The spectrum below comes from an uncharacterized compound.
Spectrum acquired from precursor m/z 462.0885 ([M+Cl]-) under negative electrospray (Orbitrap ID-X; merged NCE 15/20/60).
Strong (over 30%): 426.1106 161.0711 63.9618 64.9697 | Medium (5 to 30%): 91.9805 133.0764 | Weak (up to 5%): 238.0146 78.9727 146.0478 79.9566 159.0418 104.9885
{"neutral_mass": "427.1177", "precursor_ion": "C19H20ClF3N3O3S-", "fragments": "426.1106 C19H19F3N3O3S-, 161.0711 C9H9N2O-, 91.9805 CH2NO2S-, 64.9697 HO2S-, 63.9618 O2S-", "neutral_losses": "ClH (hydrogen chloride) to 426.1106", "formula": "C19H20F3N3O3S", "rdbe": "10", "groups": "sulfonamide, benzene ring, furan, pyrazole, trifluoromethyl", "smiles": "Cc1nn(CCNS(=O)(=O)Cc2ccc(C(F)(F)F)cc2)c(C)c1-c1ccco1"}
